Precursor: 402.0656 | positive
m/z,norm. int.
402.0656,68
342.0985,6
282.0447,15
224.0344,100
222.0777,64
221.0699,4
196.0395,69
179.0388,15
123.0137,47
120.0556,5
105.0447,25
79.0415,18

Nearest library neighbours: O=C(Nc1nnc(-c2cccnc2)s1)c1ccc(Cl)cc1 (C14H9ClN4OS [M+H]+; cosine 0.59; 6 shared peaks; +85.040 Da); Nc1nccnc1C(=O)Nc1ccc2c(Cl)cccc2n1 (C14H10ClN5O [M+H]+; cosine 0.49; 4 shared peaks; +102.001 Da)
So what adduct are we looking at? [M+H]+
Formula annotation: C20H11N5O3S
Functional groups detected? thioether, benzene ring, pyridine
Give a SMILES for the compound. N=C1C(=Cc2coc3ccccc3c2=O)C(=O)N=C2SC(c3ccncc3)=NN12
Instrument: Orbitrap ID-X
Energy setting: stepped or merged NCE 20/45/60
